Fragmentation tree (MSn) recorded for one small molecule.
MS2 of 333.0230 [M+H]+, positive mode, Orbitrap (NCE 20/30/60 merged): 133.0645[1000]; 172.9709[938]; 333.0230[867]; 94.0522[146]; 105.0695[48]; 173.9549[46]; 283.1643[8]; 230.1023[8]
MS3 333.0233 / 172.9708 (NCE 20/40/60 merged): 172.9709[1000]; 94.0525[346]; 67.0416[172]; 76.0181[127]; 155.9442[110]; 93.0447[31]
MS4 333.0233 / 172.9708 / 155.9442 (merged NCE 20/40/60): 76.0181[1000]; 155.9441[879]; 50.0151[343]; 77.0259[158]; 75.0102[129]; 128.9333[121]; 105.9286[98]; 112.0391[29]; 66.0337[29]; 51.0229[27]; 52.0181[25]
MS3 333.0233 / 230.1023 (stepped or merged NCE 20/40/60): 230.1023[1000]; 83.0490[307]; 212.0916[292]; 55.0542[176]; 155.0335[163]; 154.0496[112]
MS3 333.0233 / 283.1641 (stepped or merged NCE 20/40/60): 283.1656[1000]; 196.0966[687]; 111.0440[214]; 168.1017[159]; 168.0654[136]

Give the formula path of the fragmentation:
C15H14BrN2O2+, minus C10H8O2 gives C5H6BrN2+, minus H3N gives C5H3BrN+
1. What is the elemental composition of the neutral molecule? C15H13BrN2O2
2. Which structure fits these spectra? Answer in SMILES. O=C(Cc1ccc2c(c1)CCO2)Nc1ccc(Br)cn1
